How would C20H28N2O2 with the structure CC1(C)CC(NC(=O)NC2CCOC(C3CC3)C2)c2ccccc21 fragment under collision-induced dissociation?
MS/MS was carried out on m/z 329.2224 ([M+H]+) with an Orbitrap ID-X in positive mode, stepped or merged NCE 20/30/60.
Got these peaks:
44.0494 0.15 C2H6N+ / 56.0493 0.41 C3H6N+ / 61.0395 0.11 CH5N2O+ / 74.0598 1.00 C3H8NO+ / 79.0540 0.81 C6H7+ / 81.0696 0.29 C6H9+ / 83.0489 0.08 C5H7O+ / 91.0540 0.34 C7H7+ / 105.0697 0.14 C8H9+ / 107.0853 0.50 C8H11+ / 117.0698 0.19 C9H9+ / 125.0959 0.15 C8H13O+ / 142.1225 0.18 C8H16NO+ / 145.1010 0.50 C11H13+ / 205.1337 0.40 C12H17N2O+ / 329.2225 0.32 C20H29N2O2+
